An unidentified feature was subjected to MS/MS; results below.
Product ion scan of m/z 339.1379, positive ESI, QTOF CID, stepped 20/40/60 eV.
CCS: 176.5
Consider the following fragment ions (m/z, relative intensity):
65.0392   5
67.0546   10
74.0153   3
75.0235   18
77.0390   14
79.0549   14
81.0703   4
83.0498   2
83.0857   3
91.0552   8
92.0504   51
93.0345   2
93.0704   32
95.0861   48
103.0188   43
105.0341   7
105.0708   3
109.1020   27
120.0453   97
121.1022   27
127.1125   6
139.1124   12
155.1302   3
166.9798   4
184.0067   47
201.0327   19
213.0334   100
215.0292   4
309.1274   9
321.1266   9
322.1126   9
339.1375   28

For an [M+H]+ ion, the uncharged species has mass 339.1379 - 1.0073 = 338.1306 Da.
formula_candidates=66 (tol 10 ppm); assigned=C16H22N2O4S; error=+1.8 ppm; rdbe=7
Identify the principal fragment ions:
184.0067 C7H6NO3S+, loss of C9H17NO
120.0453 C7H6NO+, loss of C9H17NO3S
103.0188 C7H3O+, loss of C9H20N2O3S
95.0861 C7H11+, loss of C9H12N2O4S
92.0504 C6H6N+, loss of C10H17NO4S
Fragment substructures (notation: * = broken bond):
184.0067 *S(=O)(=O)c1cccc(C(N)=O)c1
120.0453 *c1cccc(C(N)=O)c1
103.0188 *C(=O)c1cccc(*)c1
Structure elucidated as CC1N(S(=O)(=O)c2cccc(C(N)=O)c2)CCC12CCOCC2; its formula is C16H22N2O4S.
